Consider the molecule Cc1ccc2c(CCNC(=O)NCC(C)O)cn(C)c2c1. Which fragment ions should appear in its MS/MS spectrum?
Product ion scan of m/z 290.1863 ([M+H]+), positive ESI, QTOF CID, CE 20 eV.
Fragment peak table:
> Mz:172.113 rel_int:100
> Mz:215.118 rel_int:36
> Mz:76.076 rel_int:12
CCS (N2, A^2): 162.8
